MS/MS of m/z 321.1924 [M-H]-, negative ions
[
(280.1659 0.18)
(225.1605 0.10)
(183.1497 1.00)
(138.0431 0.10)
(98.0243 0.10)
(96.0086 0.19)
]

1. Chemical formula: C16H26N4O3
2. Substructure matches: amide; urea; piperidine
3. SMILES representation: c1(C)noc(C)c1NC(=O)N1CCCC(CNC(=O)C(C)C)C1
4. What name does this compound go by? N-(3,5-dimethyl-1,2-oxazol-4-yl)-3-[(2-methylpropanamido)methyl]piperidine-1-carboxamide
5. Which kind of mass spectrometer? Orbitrap ID-X
6. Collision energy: NCE 30%
